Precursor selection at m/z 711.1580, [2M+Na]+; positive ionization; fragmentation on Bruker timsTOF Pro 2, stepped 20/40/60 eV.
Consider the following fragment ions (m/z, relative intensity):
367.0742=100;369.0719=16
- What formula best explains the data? C17H14ClFN4O
